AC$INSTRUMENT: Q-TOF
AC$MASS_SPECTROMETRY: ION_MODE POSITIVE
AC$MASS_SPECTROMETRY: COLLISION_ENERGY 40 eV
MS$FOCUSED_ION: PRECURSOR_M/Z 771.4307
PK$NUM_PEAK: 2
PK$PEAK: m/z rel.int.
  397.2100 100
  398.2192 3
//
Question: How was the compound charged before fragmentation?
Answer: [2M+Na]+
Question: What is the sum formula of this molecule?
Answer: C21H30N2O4
Question: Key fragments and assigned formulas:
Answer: 397.2100 C21H30N2NaO4+
